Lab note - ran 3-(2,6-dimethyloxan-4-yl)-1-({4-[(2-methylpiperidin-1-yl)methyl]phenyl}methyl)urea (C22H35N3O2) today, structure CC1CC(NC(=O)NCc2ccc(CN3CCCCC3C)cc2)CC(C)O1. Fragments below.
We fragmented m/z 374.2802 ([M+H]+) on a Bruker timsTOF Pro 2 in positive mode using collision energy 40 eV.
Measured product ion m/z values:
120.081 100
163.087 84
146.060 78
91.055 33
93.070 27
69.071 27
275.176 26
113.097 21
130.123 21
119.073 12
214.159 11
232.170 10
95.086 9
189.103 9
98.097 9
118.066 8
Ion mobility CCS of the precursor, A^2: 208.0
